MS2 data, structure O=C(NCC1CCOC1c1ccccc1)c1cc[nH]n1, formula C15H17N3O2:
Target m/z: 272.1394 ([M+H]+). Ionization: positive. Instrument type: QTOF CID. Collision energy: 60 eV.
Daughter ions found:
128.063 / 13 [C10H8+], 127.055 / 3 [C10H7+], 115.055 / 3 [C9H7+], 95.025 / 100 [C4H3N2O+], 91.055 / 2 [C7H7+]
